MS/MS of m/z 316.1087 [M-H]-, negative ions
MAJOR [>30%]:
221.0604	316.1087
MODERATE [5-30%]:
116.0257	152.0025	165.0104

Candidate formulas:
C9H13F2N9O2 (-0.2 ppm), C14H16ClN7 (+1.3 ppm), C16H16FN3O3 (-5.0 ppm); 51 CHNOPSFCl formulas within 10 ppm
Which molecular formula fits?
C14H16ClN7
Interpreted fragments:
221.0604 C10H10ClN4-; 165.0104 C7H4ClN3-; 152.0025 C6H3ClN3-
Resolved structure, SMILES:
Cc1nc(CN2CCN(c3ncc(C#N)cc3Cl)CC2)n[nH]1
Which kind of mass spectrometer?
Bruker timsTOF Pro 2
Energy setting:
stepped 20/40/60 eV
CCS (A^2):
178.5
